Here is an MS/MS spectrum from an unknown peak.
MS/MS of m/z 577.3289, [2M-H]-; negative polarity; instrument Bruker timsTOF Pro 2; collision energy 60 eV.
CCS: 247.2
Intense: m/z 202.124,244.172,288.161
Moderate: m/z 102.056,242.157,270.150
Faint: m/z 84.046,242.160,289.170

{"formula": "C17H23NO3", "groups": "carboxylic acid, amide, benzene ring", "smiles": "O=C(O)CCCNC(=O)C1CCC(c2ccccc2)CC1"}
